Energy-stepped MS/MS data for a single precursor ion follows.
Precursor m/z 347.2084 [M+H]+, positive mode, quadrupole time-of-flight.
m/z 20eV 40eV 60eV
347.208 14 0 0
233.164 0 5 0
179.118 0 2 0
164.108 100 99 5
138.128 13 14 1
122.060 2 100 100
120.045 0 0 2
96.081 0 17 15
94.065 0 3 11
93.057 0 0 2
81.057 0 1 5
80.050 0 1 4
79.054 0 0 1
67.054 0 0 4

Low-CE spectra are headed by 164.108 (C10H14NO+); high-CE spectra are headed by 122.060 (C7H8NO+).
{"fragments": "164.108 C10H14NO+, 138.128 C9H16N+, 122.060 C7H8NO+, 96.081 C6H10N+, 94.065 C6H8N+", "formula": "C18H26N4O3", "smiles": "Cc1cc(C(=O)NC2COCC2Oc2cnn(C)c2)c(C)n1C(C)C", "name": "2,5-dimethyl-N-[(3S,4S)-4-[(1-methyl-1H-pyrazol-4-yl)oxy]oxolan-3-yl]-1-(propan-2-yl)-1H-pyrrole-3-carboxamide"}
